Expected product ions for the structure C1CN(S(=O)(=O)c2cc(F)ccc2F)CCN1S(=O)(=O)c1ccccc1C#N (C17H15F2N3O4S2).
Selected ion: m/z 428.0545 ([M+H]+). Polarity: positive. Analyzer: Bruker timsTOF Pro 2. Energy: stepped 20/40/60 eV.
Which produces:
strong (>30%): 85.076 428.054
medium (5-30%): 83.060 261.048
weak (<5%): 82.066 84.067 91.051 113.017 169.081 250.068 261.057
